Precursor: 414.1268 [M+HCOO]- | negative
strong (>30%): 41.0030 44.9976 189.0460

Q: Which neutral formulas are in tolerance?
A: C20H17F2N3O2 (-0.8 ppm), C15H29ClNO3PS (-2.3 ppm), C23H16FN3O (+2.3 ppm), C23H19N3S (-3.7 ppm), C13H24ClN3O7 (-4.6 ppm); 47 CHNOPSFCl formulas within 5 ppm
Q: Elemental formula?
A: C20H17F2N3O2
Q: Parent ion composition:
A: C21H18F2N3O4-
Q: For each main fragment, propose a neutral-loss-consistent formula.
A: 41.0030 C2HO-
Q: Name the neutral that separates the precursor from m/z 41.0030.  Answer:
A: C19H17F2N3O3
Q: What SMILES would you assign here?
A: O=C(Cc1ccc(F)cc1)NCCOc1ccc(-c2ccc(F)cc2)nn1
Q: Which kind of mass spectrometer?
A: Orbitrap ID-X, MSn scans merged into one pseudo-MS2
Q: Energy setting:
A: NCE 15/20/40/60 merged
